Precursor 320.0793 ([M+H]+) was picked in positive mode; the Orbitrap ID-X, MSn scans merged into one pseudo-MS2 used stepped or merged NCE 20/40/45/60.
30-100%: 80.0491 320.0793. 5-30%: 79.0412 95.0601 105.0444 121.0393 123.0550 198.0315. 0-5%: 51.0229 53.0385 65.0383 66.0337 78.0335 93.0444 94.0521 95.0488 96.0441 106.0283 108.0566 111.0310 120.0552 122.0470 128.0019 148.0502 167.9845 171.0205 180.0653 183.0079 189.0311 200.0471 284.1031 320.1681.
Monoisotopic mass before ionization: 319.0724. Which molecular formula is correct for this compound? C15H14ClN3O3. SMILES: COc1cc(Cl)c(C=NNC(=O)c2ccncc2)cc1OC.
